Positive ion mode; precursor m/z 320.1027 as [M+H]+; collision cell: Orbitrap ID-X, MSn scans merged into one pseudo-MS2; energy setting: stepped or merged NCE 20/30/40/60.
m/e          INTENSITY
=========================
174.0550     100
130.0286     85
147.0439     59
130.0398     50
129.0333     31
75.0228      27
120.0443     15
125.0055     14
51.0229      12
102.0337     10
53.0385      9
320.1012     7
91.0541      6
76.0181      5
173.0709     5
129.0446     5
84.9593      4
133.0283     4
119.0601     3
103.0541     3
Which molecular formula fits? C18H13N3O3. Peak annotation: 174.0550 C10H8NO2+; 173.0709 C10H9N2O+; 130.0286 C8H4NO+; 129.0333 C9H5O+; 120.0443 C7H6NO+; 102.0337 C7H4N+; 91.0541 C7H7+; 75.0228 C6H3+. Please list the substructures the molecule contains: amide, imide, nitrile, benzene ring. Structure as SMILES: CC(C(=O)Nc1ccccc1C#N)N1C(=O)c2ccccc2C1=O.
